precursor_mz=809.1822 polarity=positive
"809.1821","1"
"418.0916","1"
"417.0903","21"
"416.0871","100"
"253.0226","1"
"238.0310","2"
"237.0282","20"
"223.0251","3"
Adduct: [2M+Na]+
Formula: C20H15N3O6
Precursor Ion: C40H30N6NaO12+
Smiles: COc1ccc(-c2nonc2NC(=O)c2cc3ccccc3oc2=O)cc1OC
Name: N-[4-(3,4-dimethoxyphenyl)-1,2,5-oxadiazol-3-yl]-2-oxo-2H-chromene-3-carboxamide
Instrument: Bruker timsTOF Pro 2
Collision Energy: 20/40/60 eV combined
Ccs: 282.8
